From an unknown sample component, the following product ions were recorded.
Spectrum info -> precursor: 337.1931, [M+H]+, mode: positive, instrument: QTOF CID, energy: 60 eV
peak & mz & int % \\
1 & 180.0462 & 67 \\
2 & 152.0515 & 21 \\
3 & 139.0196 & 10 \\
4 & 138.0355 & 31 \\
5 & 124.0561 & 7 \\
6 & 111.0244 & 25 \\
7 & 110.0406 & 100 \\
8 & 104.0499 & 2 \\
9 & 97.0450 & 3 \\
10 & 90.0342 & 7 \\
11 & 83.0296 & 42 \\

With [M+H]+ as the ion type, we get M = 337.1931 - 1.0073 = 336.1858.
10 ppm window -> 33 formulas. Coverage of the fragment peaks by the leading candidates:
C11H25FN8OS +0.6 ppm, 81%
C18H25FN2O3 +2.7 ppm, 100%
C18H28N2O2S -3.9 ppm, 79%
With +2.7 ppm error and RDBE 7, C18H25FN2O3 fits the fragments better than the alternatives.
Main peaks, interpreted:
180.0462 C9H7FNO2+, loss of C9H19NO
152.0515 C8H7FNO+, loss of C10H19NO2
138.0355 C7H5FNO+, loss of C11H21NO2
124.0561 C7H7FN+, loss of C11H19NO3
110.0406 C6H5FN+, loss of C12H21NO3
97.0450 C6H6F+, loss of C12H20N2O3
90.0342 C6H4N+, loss of C12H22FNO3
All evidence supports C18H25FN2O3 with the connectivity CC(=O)Nc1ccc(F)c(C(=O)N2CCC(OCC(C)C)CC2)c1.
